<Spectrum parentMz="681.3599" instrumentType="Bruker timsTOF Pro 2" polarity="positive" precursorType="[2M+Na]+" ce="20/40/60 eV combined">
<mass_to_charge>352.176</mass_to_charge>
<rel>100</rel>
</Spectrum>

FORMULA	C17H23N5O2
FRAGMENTS	352.176 C17H23N5NaO2+
